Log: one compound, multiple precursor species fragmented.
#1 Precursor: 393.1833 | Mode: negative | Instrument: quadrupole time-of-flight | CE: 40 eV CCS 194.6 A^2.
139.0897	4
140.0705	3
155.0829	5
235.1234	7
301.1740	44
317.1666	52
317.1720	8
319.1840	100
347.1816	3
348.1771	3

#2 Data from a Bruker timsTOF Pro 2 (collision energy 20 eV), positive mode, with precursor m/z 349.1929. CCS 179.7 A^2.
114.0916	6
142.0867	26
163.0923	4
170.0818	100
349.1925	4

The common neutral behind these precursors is 348.1851 from 393.1833 as [M+HCOO]-; 348.1856 from 349.1929 as [M+H]+.
Question: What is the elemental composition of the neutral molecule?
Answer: C19H25FN2O3
Question: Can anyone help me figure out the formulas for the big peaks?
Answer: from the [M+H]+ precursor, 170.0818 C8H12NO3+, 163.0923 C11H12F+, 142.0867 C7H12NO2+, 114.0916 C6H12NO+
Question: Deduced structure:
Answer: O=C(CN1CCCCC(O)C1=O)NCC1(Cc2ccc(F)cc2)CC1
Question: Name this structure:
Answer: N-({1-[(4-fluorophenyl)methyl]cyclopropyl}methyl)-2-(3-hydroxy-2-oxoazepan-1-yl)acetamide
